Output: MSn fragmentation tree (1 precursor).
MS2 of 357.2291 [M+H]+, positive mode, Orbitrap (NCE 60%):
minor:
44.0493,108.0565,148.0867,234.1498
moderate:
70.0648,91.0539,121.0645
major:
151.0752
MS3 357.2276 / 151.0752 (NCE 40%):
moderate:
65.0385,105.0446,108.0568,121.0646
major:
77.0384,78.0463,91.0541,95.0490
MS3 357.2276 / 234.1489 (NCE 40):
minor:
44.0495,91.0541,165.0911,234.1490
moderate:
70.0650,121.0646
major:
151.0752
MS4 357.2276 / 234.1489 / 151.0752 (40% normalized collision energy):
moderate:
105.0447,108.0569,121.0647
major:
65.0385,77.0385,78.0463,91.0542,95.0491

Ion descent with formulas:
C20H29N4O2+, minus C11H18N4 gives C9H11O2+
C20H29N4O2+, minus C6H9N3 gives C14H20NO2+, minus C5H9N gives C9H11O2+
1. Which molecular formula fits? C20H28N4O2
2. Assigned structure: c1c(CN2CCCC(N(C)c3ncc(C)cn3)C2)cc(OC)cc1OC
